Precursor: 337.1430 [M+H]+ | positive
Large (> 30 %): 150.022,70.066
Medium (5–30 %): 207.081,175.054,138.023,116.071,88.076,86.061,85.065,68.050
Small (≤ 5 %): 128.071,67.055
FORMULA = C13H24N2O6S
PRECURSOR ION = C13H25N2O6S+
FRAGMENTS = 150.022 C4H8NO3S+, 116.071 C5H10NO2+, 70.066 C4H8N+
DIAGNOSTIC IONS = 70.066 = pyrrolinium (proline/pyrrolidine immonium)
GROUPS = carboxylic acid, methoxy, sulfonamide, pyrrolidine
SMILES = COCCN(C1CCOCC1)S(=O)(=O)N1CCCC1C(=O)O
INSTRUMENT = Bruker timsTOF Pro 2
COLLISION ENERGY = 40 eV
CCS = 168.2
